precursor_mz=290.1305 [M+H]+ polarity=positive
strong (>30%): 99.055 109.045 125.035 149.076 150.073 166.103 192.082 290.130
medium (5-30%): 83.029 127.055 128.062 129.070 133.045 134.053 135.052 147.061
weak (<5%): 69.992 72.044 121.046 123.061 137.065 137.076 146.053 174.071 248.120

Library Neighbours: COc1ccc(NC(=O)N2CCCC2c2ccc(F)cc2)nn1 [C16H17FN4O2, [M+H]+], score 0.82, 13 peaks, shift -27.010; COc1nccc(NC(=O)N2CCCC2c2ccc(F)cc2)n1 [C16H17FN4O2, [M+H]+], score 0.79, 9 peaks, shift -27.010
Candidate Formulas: C8H16FN9S (-0.4 ppm), C15H16FN3O2 (+2.0 ppm), C13H21FNO3P (-3.8 ppm), C7H21ClFN7S (-6.7 ppm), C8H21F2N5S2 (+8.9 ppm); 25 CHNOPSFCl formulas within 10 ppm
Formula: C15H16FN3O2
Smiles: Cc1cc(NC(=O)N2CCc3cccc(F)c3C2C)no1
Instrument: Bruker timsTOF Pro 2
Collision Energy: 20/40/60 eV combined
Ccs: 166.2
